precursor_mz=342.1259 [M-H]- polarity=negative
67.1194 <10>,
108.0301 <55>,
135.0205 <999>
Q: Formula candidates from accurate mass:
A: C18H18FN3O3 (-0.1 ppm), C15H25ClF3NS (-4.8 ppm), C12H23ClFN3O5 (+6.3 ppm); 59 CHNOPSFCl formulas within 10 ppm
Q: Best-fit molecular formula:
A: C18H18FN3O3
Q: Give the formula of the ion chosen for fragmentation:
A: C18H17FN3O3-
Q: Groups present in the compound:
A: amide; lactam; benzene ring; pyridine; aryl fluoride
Q: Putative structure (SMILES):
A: CC1(C(=O)Nc2ccc(=O)n(Cc3cccc(F)c3)c2)CCC(=O)N1
Q: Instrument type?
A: Bruker timsTOF Pro 2
Q: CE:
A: 40 eV
Q: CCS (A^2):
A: 204.8
